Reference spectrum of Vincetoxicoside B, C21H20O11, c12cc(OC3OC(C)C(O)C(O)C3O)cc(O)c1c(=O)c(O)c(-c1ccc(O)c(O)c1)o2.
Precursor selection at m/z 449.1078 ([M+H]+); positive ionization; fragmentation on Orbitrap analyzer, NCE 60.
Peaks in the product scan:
{111.007, 3}
{121.028, 3}
{137.023, 7}
{153.018, 8}
{165.018, 6}
{183.029, 3}
{201.054, 3}
{229.049, 9}
{247.060, 2}
{257.044, 8}
{285.039, 4}
{303.050, 100}
